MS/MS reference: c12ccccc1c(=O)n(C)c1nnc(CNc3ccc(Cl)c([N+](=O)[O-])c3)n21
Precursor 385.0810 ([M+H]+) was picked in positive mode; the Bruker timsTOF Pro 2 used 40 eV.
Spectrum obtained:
116.050 9
130.029 7
144.045 46
145.043 20
185.012 9
185.072 22
201.078 69
213.077 100
